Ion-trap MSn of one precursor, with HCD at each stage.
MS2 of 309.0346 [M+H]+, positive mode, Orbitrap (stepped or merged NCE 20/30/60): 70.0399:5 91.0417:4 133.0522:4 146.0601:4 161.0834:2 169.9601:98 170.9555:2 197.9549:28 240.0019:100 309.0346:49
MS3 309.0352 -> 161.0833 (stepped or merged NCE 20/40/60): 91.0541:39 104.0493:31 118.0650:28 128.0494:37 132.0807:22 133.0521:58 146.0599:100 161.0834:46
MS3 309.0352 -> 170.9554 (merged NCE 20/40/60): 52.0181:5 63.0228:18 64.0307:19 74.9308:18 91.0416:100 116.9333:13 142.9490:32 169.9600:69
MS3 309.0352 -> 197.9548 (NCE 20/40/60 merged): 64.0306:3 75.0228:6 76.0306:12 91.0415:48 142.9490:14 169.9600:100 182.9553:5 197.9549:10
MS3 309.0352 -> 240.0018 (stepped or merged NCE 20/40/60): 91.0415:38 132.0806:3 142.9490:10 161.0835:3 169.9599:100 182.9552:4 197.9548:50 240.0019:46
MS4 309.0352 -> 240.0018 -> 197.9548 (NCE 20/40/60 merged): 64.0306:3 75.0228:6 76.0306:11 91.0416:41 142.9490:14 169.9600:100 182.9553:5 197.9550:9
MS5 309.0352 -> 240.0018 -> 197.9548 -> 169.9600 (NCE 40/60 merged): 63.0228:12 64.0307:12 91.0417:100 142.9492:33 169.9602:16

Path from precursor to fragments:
C12H14BrN4O+ -(C2H3BrN3)-> C10H11NO+
C12H14BrN4O+ -(C5H9N3)-> C7H5BrNO+
C12H14BrN4O+ -(C2H3N3)-> C10H11BrNO+ -(C3H6)-> C7H5BrNO+ -(CO)-> C6H5BrN+
Elemental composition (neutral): C12H13BrN4O
Write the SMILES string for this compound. CC(Cn1cncn1)C(=O)Nc1ccc(Br)cc1
Record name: N-(4-bromophenyl)-2-methyl-3-(1H-1,2,4-triazol-1-yl)propanamide
